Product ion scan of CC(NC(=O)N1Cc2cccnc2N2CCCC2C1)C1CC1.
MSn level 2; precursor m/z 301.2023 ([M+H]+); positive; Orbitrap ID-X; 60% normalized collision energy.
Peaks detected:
69.0696 [11] C5H9+
110.0599 [13] C6H8NO+
121.0759 [24] C7H9N2+
132.0681 [9] C8H8N2+
145.0759 [13] C9H9N2+
147.0917 [9] C9H11N2+
161.1073 [27] C10H13N2+
173.1074 [100] C11H13N2+
